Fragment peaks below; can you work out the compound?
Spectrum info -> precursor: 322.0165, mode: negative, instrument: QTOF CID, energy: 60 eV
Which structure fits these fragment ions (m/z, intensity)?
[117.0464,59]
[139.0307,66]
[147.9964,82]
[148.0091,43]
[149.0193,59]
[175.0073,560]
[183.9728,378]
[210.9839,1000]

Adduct [M-H]- -> M = 322.0165 + 1.0073 = 323.0238 Da
We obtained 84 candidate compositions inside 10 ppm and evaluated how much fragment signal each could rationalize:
C11H10N5O3PS -1.3 ppm, 100%
C12H10ClN5O2S -1.8 ppm, 100%
C8H8F2N5O5P +2.1 ppm, 100%
C14H11Cl2N3O2 +2.9 ppm, 97%
Candidates C14H11Cl2N3O2 and C11H10N5O3PS explain the spectrum equally; C14H11Cl2N3O2 is correct (+2.9 ppm, RDBE 10).
Which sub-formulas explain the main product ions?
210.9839 C9H5Cl2N2-, loss of C5H5NO2
175.0073 C9H4ClN2-, loss of C5H6ClNO2
139.0307 C9H3N2-, loss of C5H7Cl2NO2
These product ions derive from n1c(NC(=O)C2CNC(=O)C2)ccc2c(Cl)ccc(Cl)c12, molecular formula C14H11Cl2N3O2.
Similar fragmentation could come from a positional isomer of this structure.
